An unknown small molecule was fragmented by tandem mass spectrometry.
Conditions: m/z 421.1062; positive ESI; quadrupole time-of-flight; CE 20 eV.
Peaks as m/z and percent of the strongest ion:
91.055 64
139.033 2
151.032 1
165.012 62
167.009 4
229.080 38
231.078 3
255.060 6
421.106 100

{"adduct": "[M+H]+", "formula": "C18H15F3N6OS", "groups": "amide, benzene ring, thiophene, pyrazole, trifluoromethyl", "smiles": "Cc1nn(Cc2ccccc2)c2sc(C(=O)NCc3nc(C(F)(F)F)n[nH]3)cc12", "name": "1-benzyl-3-methyl-N-{[3-(trifluoromethyl)-1H-1,2,4-triazol-5-yl]methyl}-1H-thieno[2,3-c]pyrazole-5-carboxamide"}
